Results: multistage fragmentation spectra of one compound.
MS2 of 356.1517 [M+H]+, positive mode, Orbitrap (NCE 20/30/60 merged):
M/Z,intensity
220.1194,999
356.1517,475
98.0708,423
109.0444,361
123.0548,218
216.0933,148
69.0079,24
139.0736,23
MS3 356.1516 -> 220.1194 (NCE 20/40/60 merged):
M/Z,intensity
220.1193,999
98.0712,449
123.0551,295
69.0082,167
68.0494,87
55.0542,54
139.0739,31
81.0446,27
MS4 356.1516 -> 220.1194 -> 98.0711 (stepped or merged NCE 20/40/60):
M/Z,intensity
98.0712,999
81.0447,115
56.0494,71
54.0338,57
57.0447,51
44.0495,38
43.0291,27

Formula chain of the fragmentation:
C18H19FN5O2+ -(C8H5FO)-> C10H14N5O+ -(C6H6N2O)-> C4H8N3+
- Which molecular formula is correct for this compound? C18H18FN5O2
- SMILES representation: Cc1cc(NC(=O)Cc2ccc(F)cc2)n(-c2nc(=O)c(C)c(C)[nH]2)n1
